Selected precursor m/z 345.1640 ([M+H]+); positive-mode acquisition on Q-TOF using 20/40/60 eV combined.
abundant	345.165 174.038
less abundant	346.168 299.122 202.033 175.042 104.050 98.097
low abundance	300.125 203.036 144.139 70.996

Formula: C19H24N2O2S
Smiles: CCOC1CCN(C(=O)Cc2csc(-c3ccccc3)n2)CC1C
